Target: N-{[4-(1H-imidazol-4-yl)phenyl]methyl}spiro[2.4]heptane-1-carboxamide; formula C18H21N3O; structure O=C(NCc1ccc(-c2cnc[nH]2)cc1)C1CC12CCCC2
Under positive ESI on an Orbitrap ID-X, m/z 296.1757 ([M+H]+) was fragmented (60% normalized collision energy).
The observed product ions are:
intense (30-100%): 157.076
moderate (5-30%): 103.054, 130.065, 145.076, 158.084
faint (0-5%): 55.018, 93.070
